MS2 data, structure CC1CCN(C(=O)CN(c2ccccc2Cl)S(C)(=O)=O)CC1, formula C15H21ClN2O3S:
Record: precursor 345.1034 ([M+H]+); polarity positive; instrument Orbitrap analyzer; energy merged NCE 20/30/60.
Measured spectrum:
dominant:
140.0259 [C7H7ClN+]	266.1179 [C14H19ClN2O+]
intermediate:
139.0990 [C8H13NO+]	230.1413 [C14H18N2O+]	231.1491 [C14H19N2O+]	345.1028 [C15H22ClN2O3S+]
minor:
111.1040 [C7H13N+]
